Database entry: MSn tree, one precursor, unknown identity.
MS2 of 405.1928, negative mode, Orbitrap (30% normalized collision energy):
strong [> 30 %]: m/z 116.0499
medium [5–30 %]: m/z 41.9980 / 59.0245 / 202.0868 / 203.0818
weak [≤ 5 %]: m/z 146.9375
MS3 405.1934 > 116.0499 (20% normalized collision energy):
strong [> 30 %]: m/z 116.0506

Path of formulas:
C23H25N4O3- -(C15H19N3O3)-> C8H6N-
ADDUCT: [M-H]-
FORMULA: C23H26N4O3
SMILES: CCOc1ccc(N2CC(NC(=O)NCCn3ccc4ccccc43)CC2=O)cc1
